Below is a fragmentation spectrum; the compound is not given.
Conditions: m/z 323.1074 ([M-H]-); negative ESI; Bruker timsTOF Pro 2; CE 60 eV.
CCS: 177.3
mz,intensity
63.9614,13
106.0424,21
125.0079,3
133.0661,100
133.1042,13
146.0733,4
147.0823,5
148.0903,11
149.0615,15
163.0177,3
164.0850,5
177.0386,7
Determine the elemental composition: C15H20N2O4S. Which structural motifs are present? methoxy, aniline nitrogen, sulfonamide, benzene ring. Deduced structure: COc1cc(C(C)C)c(S(=O)(=O)Nc2nocc2C)cc1C.
